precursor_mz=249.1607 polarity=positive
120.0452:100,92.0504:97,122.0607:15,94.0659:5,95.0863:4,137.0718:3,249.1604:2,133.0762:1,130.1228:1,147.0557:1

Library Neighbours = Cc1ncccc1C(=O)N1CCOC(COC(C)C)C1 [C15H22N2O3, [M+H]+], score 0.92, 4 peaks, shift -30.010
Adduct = [M+H]+
Candidate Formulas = C11H21FN2O3 (-0.8 ppm), C14H20N2O2 (+3.8 ppm), C9H21ClN6 (+7.3 ppm), C11H24N2O2S (-9.8 ppm); 7 CHNOPSFCl formulas within 10 ppm
Formula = C14H20N2O2
Rdbe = 6
Groups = amide, pyridine
Smiles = N(CC1CCC(C)(C)O1)C(=O)c1cccnc1C
Instrument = Bruker timsTOF Pro 2
Collision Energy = 40 eV
Ccs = 165.2
